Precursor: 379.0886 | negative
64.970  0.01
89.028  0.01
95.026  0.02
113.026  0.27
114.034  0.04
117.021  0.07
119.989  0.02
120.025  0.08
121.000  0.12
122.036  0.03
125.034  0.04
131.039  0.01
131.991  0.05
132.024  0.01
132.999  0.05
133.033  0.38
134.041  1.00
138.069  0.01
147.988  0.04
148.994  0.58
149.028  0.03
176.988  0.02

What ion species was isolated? [M-H]-
Formulas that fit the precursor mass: C16H17FN4O4S (+1.1 ppm), C9H22Cl2N6O6 (-5.0 ppm), C14H14F2N8OS (-5.4 ppm), C14H27Cl2FO4S (-8.5 ppm); 163 CHNOPSFCl formulas within 10 ppm
Which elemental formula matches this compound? C16H17FN4O4S
Peak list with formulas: 134.041 C8H5FN-, 133.033 C5H9O2S-, 120.025 C7H3FN-
Double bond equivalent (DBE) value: 10
Which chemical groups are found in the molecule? nitrile; sulfonamide; benzene ring; morpholine; aryl fluoride
Compound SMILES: Cc1noc(C2CN(S(=O)(=O)Cc3ccc(F)cc3C#N)CC(C)O2)n1
Instrument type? Bruker timsTOF Pro 2
CE: 60 eV
Collision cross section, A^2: 187.9
